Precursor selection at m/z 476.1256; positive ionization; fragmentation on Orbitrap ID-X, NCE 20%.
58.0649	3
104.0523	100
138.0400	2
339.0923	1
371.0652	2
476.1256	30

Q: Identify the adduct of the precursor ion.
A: [M+H]+
Q: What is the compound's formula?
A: C20H30ClN3O2S3
Q: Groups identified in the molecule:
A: amide, tertiary amine, thioether, benzene ring, piperidine, aryl chloride
Q: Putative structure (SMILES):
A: c1(Cl)ccc(SCC(=O)N2CCC(C(=O)NCCSSCCN(C)C)CC2)cc1
Q: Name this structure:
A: 6H05
